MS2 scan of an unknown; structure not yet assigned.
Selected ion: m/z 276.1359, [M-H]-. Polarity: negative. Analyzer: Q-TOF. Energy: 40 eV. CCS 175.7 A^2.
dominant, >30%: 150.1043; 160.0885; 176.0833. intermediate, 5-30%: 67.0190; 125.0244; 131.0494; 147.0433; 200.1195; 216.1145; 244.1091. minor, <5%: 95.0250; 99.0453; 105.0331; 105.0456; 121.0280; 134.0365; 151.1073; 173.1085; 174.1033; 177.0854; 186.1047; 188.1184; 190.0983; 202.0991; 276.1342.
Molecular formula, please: C14H19N3O3. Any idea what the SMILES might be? COC(=O)C1CC1C(=O)Nc1cc(C2CCCC2)[nH]n1.
